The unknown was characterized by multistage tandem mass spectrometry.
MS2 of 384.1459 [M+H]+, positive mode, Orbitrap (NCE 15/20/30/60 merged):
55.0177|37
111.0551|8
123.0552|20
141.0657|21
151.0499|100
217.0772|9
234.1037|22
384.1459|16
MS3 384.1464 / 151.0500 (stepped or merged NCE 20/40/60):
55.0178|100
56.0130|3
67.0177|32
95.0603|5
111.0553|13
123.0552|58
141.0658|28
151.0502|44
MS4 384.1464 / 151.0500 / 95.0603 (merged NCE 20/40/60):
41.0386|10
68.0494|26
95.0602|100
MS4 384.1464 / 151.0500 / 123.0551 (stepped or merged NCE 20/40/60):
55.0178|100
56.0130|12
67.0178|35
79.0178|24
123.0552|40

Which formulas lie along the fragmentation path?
C19H19FN5O3+, minus C12H12FN3O gives C7H7N2O2+, minus C2O2 gives C5H7N2+
C19H19FN5O3+, minus C12H12FN3O gives C7H7N2O2+, minus CO gives C6H7N2O+
Question: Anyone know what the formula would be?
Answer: C19H18FN5O3
Question: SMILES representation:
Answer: Cc1cc(=O)n(CC(=O)NCCn2nc(-c3ccc(F)cc3)ccc2=O)cn1
